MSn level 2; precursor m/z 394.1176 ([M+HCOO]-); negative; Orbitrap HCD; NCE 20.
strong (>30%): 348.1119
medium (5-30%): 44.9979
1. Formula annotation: C17H20ClN3O3
2. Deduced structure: COCCn1cc(C2OCCC2NC(=O)c2ccc(Cl)cc2)cn1
